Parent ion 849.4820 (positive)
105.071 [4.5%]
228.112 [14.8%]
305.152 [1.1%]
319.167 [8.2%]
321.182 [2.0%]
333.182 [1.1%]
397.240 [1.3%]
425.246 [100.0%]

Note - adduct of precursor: [2M+H]+
Which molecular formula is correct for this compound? C26H28N6
Unsaturation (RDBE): 16
Give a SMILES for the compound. Cc1ccccc1Cn1c(-c2ccccn2)nnc1N1CCN(Cc2ccccc2)CC1
MS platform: Bruker timsTOF Pro 2
CE: stepped 20/40/60 eV
Collision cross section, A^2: 295.2
